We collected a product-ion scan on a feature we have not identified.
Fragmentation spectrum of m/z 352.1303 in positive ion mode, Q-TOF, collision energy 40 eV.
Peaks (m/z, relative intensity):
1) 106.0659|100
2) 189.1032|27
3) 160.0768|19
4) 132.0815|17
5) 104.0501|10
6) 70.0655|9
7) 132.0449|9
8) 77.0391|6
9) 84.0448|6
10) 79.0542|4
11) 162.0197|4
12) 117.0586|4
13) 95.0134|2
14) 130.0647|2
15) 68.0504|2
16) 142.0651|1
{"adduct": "[M+H]+", "neutral_mass": "351.1219", "precursor_ion": "C19H18N3O4+", "fragments": "189.1032 C11H13N2O+, 160.0768 C10H10NO+, 132.0815 C9H10N+, 132.0449 C8H6NO+, 106.0659 C7H8N+, 104.0501 C7H6N+, 77.0391 C6H5+, 70.0655 C4H8N+", "diagnostic_ions": "77.0391 = phenyl; 70.0655 = pyrrolinium (proline/pyrrolidine immonium)", "formula": "C19H17N3O4", "groups": "amide; lactam; benzene ring; furan", "smiles": "C1CN(c2ccccc2)C(=O)C1N(C)C(=O)c1cc(-c2ccco2)on1"}
